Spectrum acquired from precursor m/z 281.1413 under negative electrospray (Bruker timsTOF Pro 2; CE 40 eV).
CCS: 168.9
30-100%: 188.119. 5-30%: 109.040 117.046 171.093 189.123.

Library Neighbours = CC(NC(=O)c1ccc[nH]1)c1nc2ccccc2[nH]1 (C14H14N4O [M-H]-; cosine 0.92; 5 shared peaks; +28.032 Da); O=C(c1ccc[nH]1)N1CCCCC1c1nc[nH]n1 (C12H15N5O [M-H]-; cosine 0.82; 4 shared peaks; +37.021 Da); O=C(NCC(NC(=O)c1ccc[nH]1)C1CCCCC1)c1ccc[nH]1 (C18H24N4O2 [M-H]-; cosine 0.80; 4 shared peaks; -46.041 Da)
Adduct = [M-H]-
Neutral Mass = 282.1481
Formula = C16H18N4O
Groups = amide; benzene ring; imidazole
Smiles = CC(C)C(NC(=O)c1ccc[nH]1)c1nc2ccccc2[nH]1
